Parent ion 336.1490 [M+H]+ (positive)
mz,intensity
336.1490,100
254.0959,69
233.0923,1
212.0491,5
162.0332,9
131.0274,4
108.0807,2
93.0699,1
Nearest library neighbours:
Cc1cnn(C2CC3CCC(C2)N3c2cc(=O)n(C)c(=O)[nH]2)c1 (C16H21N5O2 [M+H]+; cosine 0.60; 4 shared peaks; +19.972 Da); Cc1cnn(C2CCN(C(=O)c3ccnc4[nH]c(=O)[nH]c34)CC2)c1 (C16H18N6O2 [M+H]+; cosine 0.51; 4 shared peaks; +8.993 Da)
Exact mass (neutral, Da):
335.1416
Which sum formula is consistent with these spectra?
C15H21N5O2S
Annotate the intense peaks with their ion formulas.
254.0959 C11H16N3O2S+; 212.0491 C8H10N3O2S+; 162.0332 C4H8N3O2S+
Fragment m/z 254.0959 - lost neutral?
C4H6N2
SMILES:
Cc1cnn(C2CC3CCC(C2)N3S(=O)(=O)c2cn(C)cn2)c1
MS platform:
Orbitrap ID-X
Energy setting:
NCE 20%
